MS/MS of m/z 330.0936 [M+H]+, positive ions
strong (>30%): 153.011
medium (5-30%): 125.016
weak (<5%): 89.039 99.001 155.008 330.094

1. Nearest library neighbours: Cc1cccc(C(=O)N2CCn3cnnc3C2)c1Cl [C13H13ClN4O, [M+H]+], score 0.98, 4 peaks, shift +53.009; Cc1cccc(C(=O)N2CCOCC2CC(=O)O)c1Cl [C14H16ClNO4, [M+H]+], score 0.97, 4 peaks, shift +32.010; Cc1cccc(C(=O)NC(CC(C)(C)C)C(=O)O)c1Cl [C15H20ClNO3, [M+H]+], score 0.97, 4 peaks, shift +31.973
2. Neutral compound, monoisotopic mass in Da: 329.0852
3. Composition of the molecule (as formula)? C15H20ClNO3S
4. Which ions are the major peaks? 153.011 C8H6ClO+, 125.016 C7H6Cl+, 89.039 C7H5+
5. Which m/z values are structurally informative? 125.016 = chlorobenzyl
6. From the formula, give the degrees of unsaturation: 6
7. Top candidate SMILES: Cc1ccc(C(=O)N(C(C)CS(C)(=O)=O)C2CC2)c(Cl)c1
8. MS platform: Bruker timsTOF Pro 2
9. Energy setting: 20/40/60 eV combined
10. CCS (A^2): 166.1
